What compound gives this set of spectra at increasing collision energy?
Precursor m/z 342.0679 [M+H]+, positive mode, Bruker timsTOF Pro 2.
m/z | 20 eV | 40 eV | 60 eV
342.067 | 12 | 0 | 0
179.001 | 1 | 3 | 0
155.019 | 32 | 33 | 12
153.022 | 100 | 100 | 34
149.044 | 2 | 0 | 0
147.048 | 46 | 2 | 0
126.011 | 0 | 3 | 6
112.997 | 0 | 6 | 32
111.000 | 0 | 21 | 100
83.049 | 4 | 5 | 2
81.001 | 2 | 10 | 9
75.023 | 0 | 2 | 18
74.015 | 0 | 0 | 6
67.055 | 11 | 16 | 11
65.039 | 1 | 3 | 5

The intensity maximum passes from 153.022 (C7H6ClN2+) at low energy to 111.000 (C6H4Cl+) at high energy.
- Assign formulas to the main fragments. 153.022 C7H6ClN2+, 147.048 C6H11O2S+, 111.000 C6H4Cl+, 75.023 C6H3+, 67.055 C5H7+
- Identify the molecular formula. C14H16ClN3O3S
- Predicted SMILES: C1(CNc2nc(-c3ccc(Cl)cc3)no2)(CS(C)(=O)=O)CC1
